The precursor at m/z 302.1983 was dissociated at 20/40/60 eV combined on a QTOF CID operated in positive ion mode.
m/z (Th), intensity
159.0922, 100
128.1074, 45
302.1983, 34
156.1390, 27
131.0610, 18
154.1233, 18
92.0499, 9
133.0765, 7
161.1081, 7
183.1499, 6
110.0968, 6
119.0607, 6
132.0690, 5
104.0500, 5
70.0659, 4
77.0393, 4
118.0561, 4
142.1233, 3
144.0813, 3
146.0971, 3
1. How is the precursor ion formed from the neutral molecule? [M+H]+
2. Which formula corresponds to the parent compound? C16H23N5O
3. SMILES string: CC1CN(CCCc2nnnn2-c2ccccc2)CC(C)O1
